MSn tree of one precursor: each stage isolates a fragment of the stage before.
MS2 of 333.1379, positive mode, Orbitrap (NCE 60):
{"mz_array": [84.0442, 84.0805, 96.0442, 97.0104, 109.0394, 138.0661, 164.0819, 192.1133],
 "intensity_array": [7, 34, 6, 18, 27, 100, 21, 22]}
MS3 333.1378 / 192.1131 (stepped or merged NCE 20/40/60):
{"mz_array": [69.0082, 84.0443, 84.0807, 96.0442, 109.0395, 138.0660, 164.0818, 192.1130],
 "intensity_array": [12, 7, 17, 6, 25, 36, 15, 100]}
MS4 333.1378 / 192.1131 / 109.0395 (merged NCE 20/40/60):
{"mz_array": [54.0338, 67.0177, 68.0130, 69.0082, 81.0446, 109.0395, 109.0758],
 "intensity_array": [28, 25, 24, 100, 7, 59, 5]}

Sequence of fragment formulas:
C16H21N4O2S+, minus C6H7NOS gives C10H14N3O+, minus C5H9N gives C5H5N2O+
Ion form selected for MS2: [M+H]+. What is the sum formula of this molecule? C16H20N4O2S. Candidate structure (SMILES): Cc1cc(=O)nc(N2CCC(NC(=O)Cc3cccs3)CC2)[nH]1.
